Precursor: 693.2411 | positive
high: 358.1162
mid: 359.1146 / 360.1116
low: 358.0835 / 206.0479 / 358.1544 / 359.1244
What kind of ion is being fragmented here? [2M+Na]+
Proposed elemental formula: C14H18ClN7O
Sum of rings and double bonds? 9
Groups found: amide; pyrrolidine; pyrimidine; aryl chloride
Structure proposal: CC(C)c1nnc(NC(=O)c2nc(N3CCCC3)ncc2Cl)[nH]1
Give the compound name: 5-chloro-N-[5-(propan-2-yl)-4H-1,2,4-triazol-3-yl]-2-(pyrrolidin-1-yl)pyrimidine-4-carboxamide
Instrument: Bruker timsTOF Pro 2
Energy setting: stepped 20/40/60 eV
CCS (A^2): 275.4
